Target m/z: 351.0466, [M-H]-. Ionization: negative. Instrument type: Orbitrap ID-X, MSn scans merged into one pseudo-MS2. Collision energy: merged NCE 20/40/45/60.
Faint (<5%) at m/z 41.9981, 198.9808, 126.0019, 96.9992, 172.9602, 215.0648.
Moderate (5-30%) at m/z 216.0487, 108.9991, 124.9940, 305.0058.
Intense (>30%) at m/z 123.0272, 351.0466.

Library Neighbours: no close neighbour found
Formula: C15H16N2O4S2
Precursor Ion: C15H15N2O4S2-
Fragments: 305.0058 C13H9N2O3S2-, 124.9940 C5H3NOS-, 123.0272 C7H7S-, 108.9991 C5H3NS-, 41.9981 CNO-
Diagnostic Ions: 41.9981 = cyanate
Smiles: CCOC(=O)NS(=O)(=O)c1cnccc1Sc1cccc(C)c1
Name: ethyl {4-[(3-methylphenyl)sulfanyl]-3-pyridinyl}sulfonylcarbamate
